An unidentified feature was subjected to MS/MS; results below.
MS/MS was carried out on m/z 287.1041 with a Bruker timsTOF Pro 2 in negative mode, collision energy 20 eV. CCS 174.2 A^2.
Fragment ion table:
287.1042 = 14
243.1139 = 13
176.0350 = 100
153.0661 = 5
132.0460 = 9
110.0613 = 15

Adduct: [M-H]-
Neutral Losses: CO2 (carbon dioxide) to 243.1139
Formula: C15H16N2O4
Smiles: N#CC1(C(=O)NCc2cccc(C(=O)O)c2)CCOCC1
Name: 3-{[(4-cyanooxan-4-yl)formamido]methyl}benzoic acid
